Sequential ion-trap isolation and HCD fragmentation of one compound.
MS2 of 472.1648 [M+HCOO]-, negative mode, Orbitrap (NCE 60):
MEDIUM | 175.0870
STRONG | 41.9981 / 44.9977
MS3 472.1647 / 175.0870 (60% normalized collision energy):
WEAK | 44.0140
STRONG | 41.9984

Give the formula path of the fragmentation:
C24H27ClN3O5-, minus C14H16ClNO4 gives C10H11N2O-
formula: C23H26ClN3O3
smiles: O=C1NCCN(C(=O)NCC2(c3cccc(Cl)c3)CCOCC2)C1c1ccccc1
